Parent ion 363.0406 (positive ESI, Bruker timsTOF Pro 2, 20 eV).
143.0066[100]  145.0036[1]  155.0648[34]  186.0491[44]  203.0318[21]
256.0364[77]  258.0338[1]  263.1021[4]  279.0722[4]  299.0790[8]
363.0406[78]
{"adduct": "[M+H]+", "candidate_formulas": "C14H16ClFN2O2S2 (+2.1 ppm), C13H12ClF5O4 (-3.0 ppm), C7H16ClF4N4O2PS (-6.4 ppm); 169 CHNOPSFCl formulas within 10 ppm", "formula": "C14H16ClFN2O2S2", "rdbe": "7", "smiles": "S(=O)(=O)(Cc1cc(Cl)ccc1F)N(C)CCc1ncc(C)s1"}
